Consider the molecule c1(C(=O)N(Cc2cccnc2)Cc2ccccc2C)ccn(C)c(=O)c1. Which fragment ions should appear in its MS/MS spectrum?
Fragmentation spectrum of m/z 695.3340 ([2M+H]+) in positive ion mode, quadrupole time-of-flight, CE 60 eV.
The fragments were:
94.066,24 [C6H8N+]
105.071,31 [C8H9+]
107.062,3 [C6H7N2+]
136.040,6 [C7H6NO2+]
242.091,5 [C13H12N3O2+]
242.096,2
255.114,14 [C15H15N2O2+]
348.171,100 [C21H22N3O2+]
